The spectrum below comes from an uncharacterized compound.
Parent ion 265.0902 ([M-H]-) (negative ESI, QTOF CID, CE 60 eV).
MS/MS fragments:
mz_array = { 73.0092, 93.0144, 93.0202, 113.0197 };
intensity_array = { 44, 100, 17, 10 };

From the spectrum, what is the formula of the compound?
C12H12F2N4O
Structure, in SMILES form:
CCn1cnnc1CNC(=O)c1cc(F)ccc1F
